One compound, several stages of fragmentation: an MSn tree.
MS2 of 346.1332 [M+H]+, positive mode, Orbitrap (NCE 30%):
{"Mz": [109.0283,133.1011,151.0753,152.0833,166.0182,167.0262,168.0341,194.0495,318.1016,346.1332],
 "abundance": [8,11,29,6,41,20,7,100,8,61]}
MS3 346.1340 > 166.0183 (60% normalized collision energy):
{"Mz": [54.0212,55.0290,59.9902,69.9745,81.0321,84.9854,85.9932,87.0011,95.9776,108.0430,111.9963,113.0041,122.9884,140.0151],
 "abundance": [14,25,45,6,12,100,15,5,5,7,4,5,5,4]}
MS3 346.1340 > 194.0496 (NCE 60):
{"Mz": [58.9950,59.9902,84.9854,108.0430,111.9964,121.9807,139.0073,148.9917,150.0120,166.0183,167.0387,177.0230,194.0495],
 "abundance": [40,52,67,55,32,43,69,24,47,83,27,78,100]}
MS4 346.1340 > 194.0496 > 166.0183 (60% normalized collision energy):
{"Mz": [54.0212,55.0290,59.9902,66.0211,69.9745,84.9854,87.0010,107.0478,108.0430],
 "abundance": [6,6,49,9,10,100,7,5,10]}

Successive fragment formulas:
C16H20N5O2S+ -(C11H16O2)-> C5H4N5S+
C16H20N5O2S+ -(C9H12O2)-> C7H8N5S+ -(C2H4)-> C5H4N5S+
{"formula": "C16H19N5O2S", "smiles": "CCCOc1ccc(OCCSc2nc3ncnc(N)c3[nH]2)cc1"}
